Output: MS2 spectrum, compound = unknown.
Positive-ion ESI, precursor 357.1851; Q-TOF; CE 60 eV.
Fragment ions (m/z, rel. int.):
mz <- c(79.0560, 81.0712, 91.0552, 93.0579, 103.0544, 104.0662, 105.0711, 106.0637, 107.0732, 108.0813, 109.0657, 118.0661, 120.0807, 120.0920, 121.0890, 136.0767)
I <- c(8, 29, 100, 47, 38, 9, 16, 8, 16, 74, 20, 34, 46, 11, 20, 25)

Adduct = [M+NH4]+
Neutral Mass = 339.1504
Diagnostic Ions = 91.0552 = benzyl/tropylium
Formula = C17H25NO4S
Rdbe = 6
Smiles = C1(S(=O)(=O)Cc2cccc(NC(=O)COCC)c2)CCCCC1
